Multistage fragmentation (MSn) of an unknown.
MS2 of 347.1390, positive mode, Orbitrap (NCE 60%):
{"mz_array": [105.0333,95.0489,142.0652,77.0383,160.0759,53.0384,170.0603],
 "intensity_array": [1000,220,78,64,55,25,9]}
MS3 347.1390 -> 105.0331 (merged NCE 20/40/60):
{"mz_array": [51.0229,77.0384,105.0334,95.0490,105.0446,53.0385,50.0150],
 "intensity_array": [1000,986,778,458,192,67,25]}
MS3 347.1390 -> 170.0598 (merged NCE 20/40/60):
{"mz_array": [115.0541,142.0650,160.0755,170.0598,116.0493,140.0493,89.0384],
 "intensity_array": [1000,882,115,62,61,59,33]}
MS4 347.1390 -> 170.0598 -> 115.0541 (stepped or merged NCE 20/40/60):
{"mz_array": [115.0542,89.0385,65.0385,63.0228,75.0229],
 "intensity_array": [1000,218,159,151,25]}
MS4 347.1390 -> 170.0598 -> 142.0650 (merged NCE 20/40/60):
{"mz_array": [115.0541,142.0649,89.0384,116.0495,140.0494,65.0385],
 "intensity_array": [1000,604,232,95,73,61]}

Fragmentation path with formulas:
C21H19N2O3+ -(C14H14N2O2)-> C7H5O+
C21H19N2O3+ -(C10H11NO2)-> C11H8NO+ -(C2HNO)-> C9H7+
C21H19N2O3+ -(C10H11NO2)-> C11H8NO+ -(CO)-> C10H8N+
1. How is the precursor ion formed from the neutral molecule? [M+H]+
2. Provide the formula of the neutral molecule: C21H18N2O3
3. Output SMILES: CCOC(=O)CC1(C#N)c2ccccc2C=CN1C(=O)c1ccccc1
4. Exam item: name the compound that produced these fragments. ethyl(2-benzoyl-1-cyano-1,2-dihydro-1-isoquinolinyl)acetate
